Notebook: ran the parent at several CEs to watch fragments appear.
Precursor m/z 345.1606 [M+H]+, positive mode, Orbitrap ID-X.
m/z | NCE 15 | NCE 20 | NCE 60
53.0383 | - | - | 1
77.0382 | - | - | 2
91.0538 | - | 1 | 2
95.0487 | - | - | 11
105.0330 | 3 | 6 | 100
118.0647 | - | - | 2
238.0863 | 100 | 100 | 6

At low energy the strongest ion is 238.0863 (C15H12NO2+), but at high energy 105.0330 (C7H5O+) outgrows it.
Formula	C22H20N2O2
Smiles	c1cccc(CNC(=O)c2ccccc2N(C)C(=O)c2ccccc2)c1
